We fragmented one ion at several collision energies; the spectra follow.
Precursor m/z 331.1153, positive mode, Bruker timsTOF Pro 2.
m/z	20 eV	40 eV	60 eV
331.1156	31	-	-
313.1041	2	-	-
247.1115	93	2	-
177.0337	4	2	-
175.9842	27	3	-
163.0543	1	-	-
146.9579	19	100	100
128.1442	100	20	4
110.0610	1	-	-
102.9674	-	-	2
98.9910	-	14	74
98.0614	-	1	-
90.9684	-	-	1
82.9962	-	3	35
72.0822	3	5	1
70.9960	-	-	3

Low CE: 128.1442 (C8H18N+) most intense. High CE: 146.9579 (C4H3O2S2+) most intense.
Precursor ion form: [M+H]+. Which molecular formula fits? C14H22N2O3S2. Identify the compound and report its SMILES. CC(C)CCN(C(=O)CNS(=O)(=O)c1cccs1)C1CC1.
